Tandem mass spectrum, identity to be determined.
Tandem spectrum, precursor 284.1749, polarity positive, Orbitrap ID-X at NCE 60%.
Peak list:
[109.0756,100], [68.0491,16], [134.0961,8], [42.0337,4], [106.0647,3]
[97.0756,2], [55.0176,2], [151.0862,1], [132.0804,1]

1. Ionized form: [M+H]+
2. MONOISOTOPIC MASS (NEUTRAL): 283.1685
3. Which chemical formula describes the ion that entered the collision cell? C17H22N3O+
4. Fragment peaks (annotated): 134.0961 C9H12N+, 109.0756 C6H9N2+, 68.0491 C4H6N+
5. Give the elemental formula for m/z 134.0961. C9H12N+
6. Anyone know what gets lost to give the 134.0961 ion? C8H10N2O
7. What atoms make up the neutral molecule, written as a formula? C17H21N3O
8. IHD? 9
9. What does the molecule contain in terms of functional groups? amide, benzene ring, pyrazole
10. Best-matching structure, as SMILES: Cc1n[nH]c(C)c1CCC(=O)N1CC(C)c2ccccc21
